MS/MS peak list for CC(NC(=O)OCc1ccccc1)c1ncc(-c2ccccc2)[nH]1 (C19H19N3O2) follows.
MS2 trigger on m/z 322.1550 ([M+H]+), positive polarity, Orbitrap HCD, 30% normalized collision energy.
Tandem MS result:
up to 5% | 158.0595	175.0867	185.0712	186.0547	235.1233
5 to 30% | 261.1386
over 30% | 91.0538	171.0915	201.0658	322.1555
